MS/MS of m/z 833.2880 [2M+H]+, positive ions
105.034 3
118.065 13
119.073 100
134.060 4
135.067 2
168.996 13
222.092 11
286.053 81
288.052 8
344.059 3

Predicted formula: C21H24N2O5S. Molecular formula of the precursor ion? C42H49N4O10S2+. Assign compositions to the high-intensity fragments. 286.053 C15H12NO3S+; 168.996 C7H5O3S+; 134.060 C8H8NO+; 119.073 C8H9N+; 118.065 C8H8N+; 105.034 C7H5O+. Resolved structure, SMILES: CC(C)(C)NC(=O)COC(=O)c1cccc(S(=O)(=O)N2CCc3ccccc32)c1. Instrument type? Bruker timsTOF Pro 2. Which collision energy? 60 eV. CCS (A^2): 272.6.
